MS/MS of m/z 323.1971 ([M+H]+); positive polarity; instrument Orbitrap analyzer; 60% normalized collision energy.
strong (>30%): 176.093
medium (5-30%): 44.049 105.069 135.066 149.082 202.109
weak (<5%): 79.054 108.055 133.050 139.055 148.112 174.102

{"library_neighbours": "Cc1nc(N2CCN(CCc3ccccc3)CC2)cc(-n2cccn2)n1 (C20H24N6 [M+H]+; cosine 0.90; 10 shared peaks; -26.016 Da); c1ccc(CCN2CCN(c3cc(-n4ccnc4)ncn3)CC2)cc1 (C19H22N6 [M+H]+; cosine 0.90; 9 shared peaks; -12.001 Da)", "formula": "C18H22N6", "fragments": "202.109 C10H12N5+; 176.093 C8H10N5+; 135.066 C6H7N4+; 133.050 C6H5N4+; 105.069 C8H9+; 44.049 C2H6N+", "groups": "tertiary amine, benzene ring, piperazine, imidazole, pyrimidine", "smiles": "Cn1cnc2c(N3CCN(CCc4ccccc4)CC3)ncnc21"}
